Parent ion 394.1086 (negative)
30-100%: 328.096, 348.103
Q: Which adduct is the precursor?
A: [M+HCOO]-
Q: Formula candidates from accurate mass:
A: C16H17ClFN5O (-0.5 ppm), C13H20FN3O5S (-1.1 ppm), C11H14F3N7O3 (-1.8 ppm), C12H18F2N5O3P (-3.3 ppm), C11H20ClN7O2S (+4.7 ppm); 43 CHNOPSFCl formulas within 5 ppm
Q: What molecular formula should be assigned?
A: C16H17ClFN5O
Q: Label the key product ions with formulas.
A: 348.103 C16H16ClFN5O-; 328.096 C16H15ClN5O-
Q: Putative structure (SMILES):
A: CC(C)C(Nc1nc2c(cnn2C)c(=O)[nH]1)c1ccc(Cl)cc1F
Q: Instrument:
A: Orbitrap ID-X
Q: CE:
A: 20% (normalized)
